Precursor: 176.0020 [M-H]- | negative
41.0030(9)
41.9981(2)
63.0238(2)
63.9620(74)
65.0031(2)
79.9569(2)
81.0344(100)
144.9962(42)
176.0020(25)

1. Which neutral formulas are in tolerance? C8H4ClN3 (-0.6 ppm), C5H7NO4S (-1.7 ppm)
2. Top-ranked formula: C5H7NO4S
3. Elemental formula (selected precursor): C5H6NO4S-
4. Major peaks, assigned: 144.9962 C5H5O3S-; 81.0344 C5H5O-; 63.9620 O2S-
5. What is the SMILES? Cc1ccc(S(=O)(=O)NO)o1
6. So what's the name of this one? Cimlanod
7. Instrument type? Orbitrap ID-X, MSn scans merged into one pseudo-MS2
8. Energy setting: merged NCE 15/20/40/60
